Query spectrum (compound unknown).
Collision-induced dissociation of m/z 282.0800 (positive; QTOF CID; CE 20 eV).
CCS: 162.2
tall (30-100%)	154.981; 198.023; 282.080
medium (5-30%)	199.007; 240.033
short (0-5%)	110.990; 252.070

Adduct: [M+H]+
Fragments: 252.070 C12H14NO3S+; 240.033 C10H10NO4S+; 199.007 C8H7O4S+; 198.023 C8H8NO3S+; 154.981 C6H3O3S+; 110.990 C5H3OS+
Neutral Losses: CH2O (formaldehyde) to 252.070
Formula: C13H15NO4S
Rdbe: 7
Smiles: O=C(O)c1ccc(C(=O)N2CCOCC2C2CC2)s1
